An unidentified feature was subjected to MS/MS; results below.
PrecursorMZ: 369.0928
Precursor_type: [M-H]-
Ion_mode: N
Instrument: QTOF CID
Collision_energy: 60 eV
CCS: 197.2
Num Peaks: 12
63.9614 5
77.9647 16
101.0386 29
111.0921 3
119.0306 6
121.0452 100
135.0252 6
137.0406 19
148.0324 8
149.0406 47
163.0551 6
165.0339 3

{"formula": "C16H19FN2O5S", "smiles": "Cc1c(S(=O)(=O)NC2CCN(CC(=O)O)CC2)oc2ccc(F)cc12"}
